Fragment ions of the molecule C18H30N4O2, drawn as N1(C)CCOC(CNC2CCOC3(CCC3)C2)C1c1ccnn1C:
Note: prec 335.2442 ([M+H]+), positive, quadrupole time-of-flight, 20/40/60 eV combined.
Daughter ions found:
86.0599 20
95.0855 8
110.0966 18
125.0713 74
154.1232 13
180.1139 15
182.1295 57
335.2444 100
